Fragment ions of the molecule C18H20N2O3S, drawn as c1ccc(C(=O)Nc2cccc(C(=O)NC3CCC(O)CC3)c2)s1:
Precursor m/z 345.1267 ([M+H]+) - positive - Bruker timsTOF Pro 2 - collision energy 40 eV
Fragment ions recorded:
s, > 30 %	110.9908 [C5H3OS+]	230.0277 [C12H8NO2S+]
m, 5–30 %	81.0704 [C6H9+]	169.0530 [C11H7NO+]	184.0222 [C11H6NS+]	202.0329 [C11H8NOS+]	232.0231
w, ≤ 5 %	79.0543 [C6H7+]	146.0247 [C8H4NO2+]	174.0383 [C10H8NS+]	201.0254 [C11H7NOS+]	204.0490 [C11H10NOS+]
Collision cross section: 190.9
